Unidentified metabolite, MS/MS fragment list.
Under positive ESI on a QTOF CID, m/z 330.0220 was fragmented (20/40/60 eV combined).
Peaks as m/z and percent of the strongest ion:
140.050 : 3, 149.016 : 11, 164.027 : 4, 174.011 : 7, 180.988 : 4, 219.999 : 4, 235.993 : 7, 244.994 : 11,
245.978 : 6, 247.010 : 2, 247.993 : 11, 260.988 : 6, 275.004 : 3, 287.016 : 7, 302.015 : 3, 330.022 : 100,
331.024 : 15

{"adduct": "[M+H]+", "formula": "C14H8ClN5OS", "name": "6-(2-chlorophenyl)-2-(4H-1,2,4-triazol-3-yl)-3H,4H-thieno[3,2-d]pyrimidin-4-one", "smiles": "O=c1[nH]c(-c2nnc[nH]2)nc2cc(-c3ccccc3Cl)sc12"}
